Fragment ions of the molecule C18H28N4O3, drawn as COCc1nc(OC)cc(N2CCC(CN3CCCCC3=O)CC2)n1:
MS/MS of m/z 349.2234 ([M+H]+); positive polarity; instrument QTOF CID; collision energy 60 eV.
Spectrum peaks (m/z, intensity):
m/z (Th) | RelativeIntensity
----- | -----
77.039 | 20
79.055 | 29
82.029 | 47
84.081 | 68
94.066 | 25
96.081 | 100
122.097 | 26
123.056 | 29
150.128 | 21
151.076 | 34
152.082 | 32
153.090 | 31
163.086 | 35
164.083 | 25
176.084 | 25
182.093 | 23
190.098 | 39
202.098 | 20
203.105 | 25
218.129 | 60
